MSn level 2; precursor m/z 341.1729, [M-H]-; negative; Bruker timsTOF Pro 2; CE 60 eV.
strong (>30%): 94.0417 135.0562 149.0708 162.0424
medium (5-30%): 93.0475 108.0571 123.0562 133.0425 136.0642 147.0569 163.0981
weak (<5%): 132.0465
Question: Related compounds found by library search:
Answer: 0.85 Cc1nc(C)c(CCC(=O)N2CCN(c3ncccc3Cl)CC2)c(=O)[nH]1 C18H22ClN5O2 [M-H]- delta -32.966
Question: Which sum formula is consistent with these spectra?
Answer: C17H22N6O2
Question: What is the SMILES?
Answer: Cc1nc(C)c(CCC(=O)N2CCN(c3ncccn3)CC2)c(=O)[nH]1
Question: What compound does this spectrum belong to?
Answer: 2,6-dimethyl-5-{3-oxo-3-[4-(pyrimidin-2-yl)piperazin-1-yl]propyl}-3,4-dihydropyrimidin-4-one
